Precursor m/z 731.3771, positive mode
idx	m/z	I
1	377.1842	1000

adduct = [2M+Na]+
formula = C21H26N2O3
instrument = Bruker timsTOF Pro 2
collision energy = 20 eV
ccs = 269.4
